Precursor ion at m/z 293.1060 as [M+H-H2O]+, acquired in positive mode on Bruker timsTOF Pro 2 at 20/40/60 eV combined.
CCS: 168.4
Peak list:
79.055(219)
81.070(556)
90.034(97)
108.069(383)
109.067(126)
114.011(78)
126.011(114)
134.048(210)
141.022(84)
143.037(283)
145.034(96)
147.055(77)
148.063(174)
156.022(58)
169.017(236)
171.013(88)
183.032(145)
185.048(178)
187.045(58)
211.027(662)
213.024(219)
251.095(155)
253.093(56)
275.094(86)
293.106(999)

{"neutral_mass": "310.1084", "formula": "C15H19ClN2O3", "rdbe": "7", "smiles": "C1CC(O)CCC1C(=O)Nc1ccc(Cl)c(NC(C)=O)c1"}
